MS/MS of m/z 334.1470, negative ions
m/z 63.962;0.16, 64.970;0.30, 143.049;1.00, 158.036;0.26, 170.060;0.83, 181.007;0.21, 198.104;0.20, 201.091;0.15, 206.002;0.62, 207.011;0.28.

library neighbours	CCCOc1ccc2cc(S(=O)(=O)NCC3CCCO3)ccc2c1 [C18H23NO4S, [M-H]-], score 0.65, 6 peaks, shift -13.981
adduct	[M-H]-
neutral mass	335.1555
candidate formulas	C12H26N5O2PS (-0.6 ppm), C9H24F2N5O4P (+2.6 ppm), C18H25NO3S (-3.7 ppm), C12H24F3NO6 (-3.9 ppm), C14H27ClN3O2P (+4.0 ppm); 21 CHNOPSFCl formulas within 5 ppm
formula	C18H25NO3S
precursor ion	C18H24NO3S-
groups	sulfonamide; benzene ring
smiles	CCCCOc1ccc2cc(S(=O)(=O)NCC(C)C)ccc2c1
instrument	Orbitrap ID-X
collision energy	NCE 60%
